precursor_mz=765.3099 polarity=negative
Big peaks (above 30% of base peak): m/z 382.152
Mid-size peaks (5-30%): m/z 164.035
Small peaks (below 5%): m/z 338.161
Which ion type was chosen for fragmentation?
[2M-H]-
Molecule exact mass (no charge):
383.1594
Give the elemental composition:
C19H21N5O4
Major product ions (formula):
382.152 C19H20N5O4-, 164.035 C8H6NO3-
functional_groups:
carboxylic acid, amide, benzene ring, piperazine, pyrimidine
Molecular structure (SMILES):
O=C(O)c1cccc(C(=O)NCCC(=O)N2CCN(c3ncccn3)CC2)c1
MS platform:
Bruker timsTOF Pro 2
Energy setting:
40 eV
Collision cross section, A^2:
259.5
